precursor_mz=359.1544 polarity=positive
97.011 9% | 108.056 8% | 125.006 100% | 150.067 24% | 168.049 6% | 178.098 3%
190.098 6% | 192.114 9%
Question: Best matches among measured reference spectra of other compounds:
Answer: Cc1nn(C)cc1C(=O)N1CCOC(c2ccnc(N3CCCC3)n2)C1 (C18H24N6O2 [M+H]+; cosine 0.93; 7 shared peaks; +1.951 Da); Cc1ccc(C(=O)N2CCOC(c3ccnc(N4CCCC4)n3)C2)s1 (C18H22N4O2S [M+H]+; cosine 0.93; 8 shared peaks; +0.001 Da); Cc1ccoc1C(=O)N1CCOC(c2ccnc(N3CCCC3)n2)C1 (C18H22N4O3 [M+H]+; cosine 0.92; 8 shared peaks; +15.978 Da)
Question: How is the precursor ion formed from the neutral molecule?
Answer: [M+H]+
Question: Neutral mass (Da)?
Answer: 358.1463
Question: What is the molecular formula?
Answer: C18H22N4O2S
Question: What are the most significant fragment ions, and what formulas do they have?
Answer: 192.114 C10H14N3O+, 150.067 C7H8N3O+, 125.006 C6H5OS+, 108.056 C5H6N3+, 97.011 C5H5S+
Question: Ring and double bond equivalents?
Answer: 10
Question: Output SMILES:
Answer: Cc1ccsc1C(=O)N1CCOC(c2ccnc(N3CCCC3)n2)C1
Question: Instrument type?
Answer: Bruker timsTOF Pro 2
Question: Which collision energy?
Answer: 60 eV
Question: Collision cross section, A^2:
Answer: 183.5
